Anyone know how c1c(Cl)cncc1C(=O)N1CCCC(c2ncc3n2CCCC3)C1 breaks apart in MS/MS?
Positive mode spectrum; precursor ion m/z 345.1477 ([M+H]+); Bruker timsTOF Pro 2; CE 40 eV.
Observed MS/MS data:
<5%: 276.091,223.064,204.150,177.139,176.130,175.124,149.108,147.092,136.099,135.092,123.092,111.995
5-30%: 189.139,161.108,139.990
>30%: 345.148
CCS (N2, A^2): 183.7
